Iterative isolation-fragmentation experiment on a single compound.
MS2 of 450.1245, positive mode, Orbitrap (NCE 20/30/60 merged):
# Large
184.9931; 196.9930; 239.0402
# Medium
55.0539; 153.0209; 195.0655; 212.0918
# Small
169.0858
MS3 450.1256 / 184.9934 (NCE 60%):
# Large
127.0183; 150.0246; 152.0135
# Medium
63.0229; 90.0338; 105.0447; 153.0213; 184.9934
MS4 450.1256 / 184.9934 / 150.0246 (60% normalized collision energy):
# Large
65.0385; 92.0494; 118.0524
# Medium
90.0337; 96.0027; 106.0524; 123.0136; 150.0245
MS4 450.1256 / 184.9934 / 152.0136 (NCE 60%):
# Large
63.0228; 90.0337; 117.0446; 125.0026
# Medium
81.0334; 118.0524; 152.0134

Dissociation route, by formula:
C21H25ClN3O4S+, minus C14H19NO4 gives C7H6ClN2S+, minus Cl gives C7H6N2S+
C21H25ClN3O4S+, minus C14H19NO4 gives C7H6ClN2S+, minus HS gives C7H5ClN2+
Anyone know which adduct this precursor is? [M+H]+
Molecular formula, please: C21H24ClN3O4S
Which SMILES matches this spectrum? COc1cc(C(=O)NC(=S)Nc2cccc(Cl)c2N2CCCC2)cc(OC)c1OC
